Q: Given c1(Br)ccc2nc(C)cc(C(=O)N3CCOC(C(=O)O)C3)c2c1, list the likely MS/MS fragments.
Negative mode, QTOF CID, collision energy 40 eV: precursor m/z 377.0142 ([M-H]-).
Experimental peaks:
             Peak m/z    Relative intensity            annotation
               78.918                   349                   Br-
              219.978                   999             C10H7BrN-
              289.001                    95          C13H10BrN2O-
